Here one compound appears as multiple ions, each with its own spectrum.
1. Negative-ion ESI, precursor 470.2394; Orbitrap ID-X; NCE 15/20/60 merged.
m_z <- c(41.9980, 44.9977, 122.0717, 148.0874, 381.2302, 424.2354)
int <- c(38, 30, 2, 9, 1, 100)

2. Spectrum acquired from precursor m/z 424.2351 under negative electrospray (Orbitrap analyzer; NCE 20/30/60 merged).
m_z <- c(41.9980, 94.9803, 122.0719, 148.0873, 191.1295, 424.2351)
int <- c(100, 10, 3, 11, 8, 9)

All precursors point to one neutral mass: 425.2412 from 470.2394 as [M+HCOO]-; 425.2424 from 424.2351 as [M-H]-.
{"formula": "C23H31N5O3", "fragments": "from the [M-H]- precursor, 191.1295 C10H15N4-, 148.0873 C8H10N3-, 122.0719 C6H8N3-, 41.9980 CNO-", "smiles": "C1CN(C(=O)CC(C)Cc2ccccc2OC)CCN1c1nnc(C)c(C)c1C(N)=O"}
